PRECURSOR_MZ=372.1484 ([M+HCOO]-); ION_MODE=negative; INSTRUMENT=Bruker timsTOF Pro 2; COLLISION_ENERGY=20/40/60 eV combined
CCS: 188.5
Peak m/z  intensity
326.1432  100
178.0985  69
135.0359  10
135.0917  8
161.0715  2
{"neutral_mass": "327.1495", "candidate_formulas": "C17H18FN5O (+2.0 ppm), C16H23ClFN3O (-3.6 ppm), C18H27Cl2N (-5.7 ppm), C14H24F3NO2S (+6.8 ppm), C12H25NO9 (-8.4 ppm); 35 CHNOPSFCl formulas within 10 ppm", "formula": "C17H18FN5O", "neutral_losses": "CH2O2 (formic acid from the adduct) to 326.1432", "smiles": "Cc1c(C2CN(c3ccc(F)cc3C#N)CC2C(N)=O)cnn1C"}
